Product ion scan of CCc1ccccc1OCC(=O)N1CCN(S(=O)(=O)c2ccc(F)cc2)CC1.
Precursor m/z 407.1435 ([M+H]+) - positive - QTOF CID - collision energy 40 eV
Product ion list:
77.039:4[C6H5+] 79.054:7[C6H7+] 83.060:9[C4H7N2+] 84.068:4[C4H8N2+] 85.076:21[C4H9N2+] 97.076:25[C5H9N2+] 103.054:6[C8H7+] 105.070:35[C8H9+] 120.057:5[C8H8O+] 127.087:21[C6H11N2O+] 135.081:100 245.075:7[C10H14FN2O2S+] 257.076:54 259.074:4
